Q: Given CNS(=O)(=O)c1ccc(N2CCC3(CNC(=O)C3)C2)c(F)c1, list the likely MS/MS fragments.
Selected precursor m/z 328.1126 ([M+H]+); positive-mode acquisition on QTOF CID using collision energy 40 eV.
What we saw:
67.043 5
79.055 3
83.049 8
109.044 4
110.061 6
123.050 6
123.057 5
123.069 8
124.075 10
138.036 7
140.050 10
162.064 4
162.071 19
173.065 4
173.071 4
174.072 7
176.088 55
217.045 100
233.108 36
249.104 65
Collision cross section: 184.8
